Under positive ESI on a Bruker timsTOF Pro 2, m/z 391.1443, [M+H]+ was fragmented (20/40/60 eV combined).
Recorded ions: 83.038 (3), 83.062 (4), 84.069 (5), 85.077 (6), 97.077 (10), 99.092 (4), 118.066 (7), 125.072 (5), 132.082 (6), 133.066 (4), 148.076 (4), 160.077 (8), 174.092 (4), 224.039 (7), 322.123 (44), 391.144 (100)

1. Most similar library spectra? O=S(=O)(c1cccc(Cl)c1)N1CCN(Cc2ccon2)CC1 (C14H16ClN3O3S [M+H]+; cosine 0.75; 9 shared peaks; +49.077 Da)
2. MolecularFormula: C18H22N4O4S
3. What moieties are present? lactam, tertiary amine, sulfonamide, benzene ring, piperazine
4. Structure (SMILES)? O=C1CCCc2cc(S(=O)(=O)N3CCN(Cc4ccon4)CC3)ccc2N1
